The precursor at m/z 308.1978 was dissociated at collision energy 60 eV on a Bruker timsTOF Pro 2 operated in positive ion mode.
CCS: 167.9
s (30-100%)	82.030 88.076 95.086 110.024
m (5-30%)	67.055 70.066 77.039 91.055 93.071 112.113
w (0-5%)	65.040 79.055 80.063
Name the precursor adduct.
[M+H]+
Which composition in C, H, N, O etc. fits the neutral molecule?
C16H25N3O3
Structure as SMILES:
N(C(=O)Cc1ccon1)C(C)C1(N2CCOCC2)CCCC1
